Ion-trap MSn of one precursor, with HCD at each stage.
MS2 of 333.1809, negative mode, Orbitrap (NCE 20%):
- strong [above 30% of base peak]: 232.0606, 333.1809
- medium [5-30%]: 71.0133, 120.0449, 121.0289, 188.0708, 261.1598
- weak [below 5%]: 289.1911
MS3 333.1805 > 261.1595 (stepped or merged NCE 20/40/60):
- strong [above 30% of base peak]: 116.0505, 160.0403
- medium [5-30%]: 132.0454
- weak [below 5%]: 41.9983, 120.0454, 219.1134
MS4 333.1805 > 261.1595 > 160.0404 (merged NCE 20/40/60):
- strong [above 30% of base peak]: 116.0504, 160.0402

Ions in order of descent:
C18H25N2O4- -(C3H4O2)-> C15H21N2O2- -(C6H15N)-> C9H6NO2-
{"adduct": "[M-H]-", "formula": "C18H26N2O4", "name": "proglumide", "smiles": "C(CC)N(CCC)C(=O)C(CCC(=O)O)NC(=O)c1ccccc1"}
